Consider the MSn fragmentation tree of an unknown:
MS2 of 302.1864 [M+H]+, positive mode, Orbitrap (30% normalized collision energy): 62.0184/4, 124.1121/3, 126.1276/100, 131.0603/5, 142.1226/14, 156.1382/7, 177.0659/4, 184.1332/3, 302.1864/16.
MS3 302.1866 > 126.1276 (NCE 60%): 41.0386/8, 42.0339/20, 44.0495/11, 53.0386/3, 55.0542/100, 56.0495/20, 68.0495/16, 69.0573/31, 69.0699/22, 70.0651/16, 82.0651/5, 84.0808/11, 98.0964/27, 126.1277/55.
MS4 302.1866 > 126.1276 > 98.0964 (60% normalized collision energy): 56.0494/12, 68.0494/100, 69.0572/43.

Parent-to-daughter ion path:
C17H24N3O2+ -(C9H8N2O2)-> C8H16N+ -(C2H4)-> C6H12N+
So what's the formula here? C17H23N3O2. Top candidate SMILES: CCC1(CO)CCN(C(=O)Cn2cc3ccccc3n2)CC1.
